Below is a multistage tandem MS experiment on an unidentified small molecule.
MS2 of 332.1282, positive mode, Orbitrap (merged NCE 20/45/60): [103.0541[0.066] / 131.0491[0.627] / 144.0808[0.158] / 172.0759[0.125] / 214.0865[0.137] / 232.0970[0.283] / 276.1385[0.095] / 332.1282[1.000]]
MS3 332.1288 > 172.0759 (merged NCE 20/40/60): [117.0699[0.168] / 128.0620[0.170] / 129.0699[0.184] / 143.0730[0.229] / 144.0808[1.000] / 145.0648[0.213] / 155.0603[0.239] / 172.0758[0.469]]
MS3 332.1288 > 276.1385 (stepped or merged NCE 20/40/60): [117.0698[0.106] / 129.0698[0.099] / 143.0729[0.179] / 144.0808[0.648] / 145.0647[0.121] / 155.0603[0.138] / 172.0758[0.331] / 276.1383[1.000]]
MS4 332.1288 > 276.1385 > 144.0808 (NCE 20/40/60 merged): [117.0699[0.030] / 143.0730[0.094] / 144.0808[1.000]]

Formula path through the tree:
C21H18NO3+ -(C10H8O2)-> C11H10NO+
C21H18NO3+ -(C2O2)-> C19H18NO+ -(C9H8O)-> C10H10N+
Question: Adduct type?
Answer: [M+H]+
Question: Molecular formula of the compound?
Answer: C21H17NO3
Question: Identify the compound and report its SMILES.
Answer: O=C1CC(c2ccccc2)Cc2[nH]c(=O)c(-c3ccccc3)c(O)c21
